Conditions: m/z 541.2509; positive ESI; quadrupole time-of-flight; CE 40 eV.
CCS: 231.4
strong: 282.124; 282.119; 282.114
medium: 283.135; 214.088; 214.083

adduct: [2M+Na]+
formula: C14H17N3O2
smiles: c1cc(NC(=O)CCn2cccn2)ccc1OCC
